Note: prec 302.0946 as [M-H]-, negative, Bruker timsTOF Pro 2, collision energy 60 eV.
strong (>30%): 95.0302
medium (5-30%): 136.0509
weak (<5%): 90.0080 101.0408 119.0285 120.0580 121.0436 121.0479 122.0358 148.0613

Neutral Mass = 303.1019
Candidate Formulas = C15H14FN3O3 (-0.1 ppm), C9H20Cl2FN5O (-3.4 ppm), C13H14ClN7 (+6.5 ppm), C8H19FN3O6P (+7.7 ppm); 46 CHNOPSFCl formulas within 10 ppm
Formula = C15H14FN3O3
Smiles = n1[nH]c(C)c(NC(=O)C2Cc3ccc(F)cc3C(=O)O2)c1C
